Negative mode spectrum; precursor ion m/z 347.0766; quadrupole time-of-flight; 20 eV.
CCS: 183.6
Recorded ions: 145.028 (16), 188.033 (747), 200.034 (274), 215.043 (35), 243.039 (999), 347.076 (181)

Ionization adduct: [M-H]-. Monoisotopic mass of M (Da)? 348.0834. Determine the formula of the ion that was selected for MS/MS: C16H10F3N4O2-. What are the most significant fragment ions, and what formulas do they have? 200.034 C9H5F3NO-; 188.033 C8H5F3NO-. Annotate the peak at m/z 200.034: C9H5F3NO-. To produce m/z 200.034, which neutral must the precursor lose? C7H5N3O. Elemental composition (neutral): C16H11F3N4O2. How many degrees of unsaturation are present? 12. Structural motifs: amide; benzene ring; pyridine; trifluoromethyl. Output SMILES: O=C(NCc1nc(-c2ccccn2)no1)c1ccc(C(F)(F)F)cc1. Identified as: N-{[3-(pyridin-2-yl)-1,2,4-oxadiazol-5-yl]methyl}-4-(trifluoromethyl)benzamide.
